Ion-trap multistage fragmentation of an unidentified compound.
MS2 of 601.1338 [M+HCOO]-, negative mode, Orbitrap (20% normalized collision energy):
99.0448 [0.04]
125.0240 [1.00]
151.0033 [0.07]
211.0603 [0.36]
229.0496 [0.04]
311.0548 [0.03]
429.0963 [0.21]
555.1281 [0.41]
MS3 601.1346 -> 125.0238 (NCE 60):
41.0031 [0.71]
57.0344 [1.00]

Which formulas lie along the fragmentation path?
C32H25O12- -(C26H20O9)-> C6H5O3-
Question: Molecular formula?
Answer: C31H24O10
Question: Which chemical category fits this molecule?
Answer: Biflavonoids and polyflavonoids
Question: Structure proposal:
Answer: C1(C2C(=O)c3c(O)cc(O)cc3OC2c2ccc(O)cc2)C(=O)c2c(O)cc(O)cc2OC1c1ccc(OC)cc1
Question: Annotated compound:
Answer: Sikokianin C
Question: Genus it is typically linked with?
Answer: Wikstroemia
